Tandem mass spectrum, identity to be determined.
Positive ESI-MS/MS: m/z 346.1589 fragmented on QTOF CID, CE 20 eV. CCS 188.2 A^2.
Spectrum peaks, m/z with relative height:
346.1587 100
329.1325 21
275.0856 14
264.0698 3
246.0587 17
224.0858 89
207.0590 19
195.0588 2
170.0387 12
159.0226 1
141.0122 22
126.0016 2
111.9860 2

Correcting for [M+H]+, the parent compound comes out at 346.1589 - 1.0073 = 345.1516 Da.
58 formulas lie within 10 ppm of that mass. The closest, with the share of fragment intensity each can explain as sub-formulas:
C12H29Cl2N5S -1.3 ppm, 89%
C18H23N3O2S +1.5 ppm, 99%
C13H24ClN7S +4.0 ppm, 98%
C11H26ClFN5O2P +5.7 ppm, 96%
C11H20FN9OS +6.0 ppm, 98%
The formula C18H23N3O2S best accounts for the observed fragments, at +1.5 ppm and RDBE 9.
Key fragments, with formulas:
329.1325 C18H21N2O2S+, loss of ammonia (H3N)
224.0858 C10H14N3OS+, loss of C8H10O
207.0590 C10H11N2OS+, loss of C8H13NO
170.0387 C6H8N3OS+, loss of C12H16O
141.0122 C5H5N2OS+, loss of C13H19NO
Substructure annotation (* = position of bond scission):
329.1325 *Cc1nc(C(=O)N2CCC(Oc3cc(C)ccc3C)CC2)cs1
224.0858 *C1CCN(C(=O)c2csc(CN)n2)CC1
207.0590 *Cc1nc(C(=O)N2CCC(*)CC2)cs1
141.0122 *C(=O)c1csc(CN)n1
Pretty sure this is Cc1ccc(C)c(OC2CCN(C(=O)c3csc(CN)n3)CC2)c1 - formula checks out as C18H23N3O2S.
